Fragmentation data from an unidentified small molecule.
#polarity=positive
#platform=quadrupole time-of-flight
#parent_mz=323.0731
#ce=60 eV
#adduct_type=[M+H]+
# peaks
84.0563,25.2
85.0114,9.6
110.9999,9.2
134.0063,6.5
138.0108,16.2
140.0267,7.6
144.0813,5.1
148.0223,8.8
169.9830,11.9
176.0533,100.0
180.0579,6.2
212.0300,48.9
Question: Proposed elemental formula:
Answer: C14H15ClN4OS
Question: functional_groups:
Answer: lactam, thioether, benzene ring, aryl chloride
Question: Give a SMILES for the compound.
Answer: Cn1cnnc1SC1CCCN(c2ccccc2Cl)C1=O
